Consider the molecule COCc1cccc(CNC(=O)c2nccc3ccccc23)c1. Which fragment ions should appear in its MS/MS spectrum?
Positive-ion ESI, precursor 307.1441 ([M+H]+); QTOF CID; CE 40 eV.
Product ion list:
77.0395	11
79.0551	13
103.0547	11
105.0704	100
119.0735	22
128.0501	33
258.0926	17
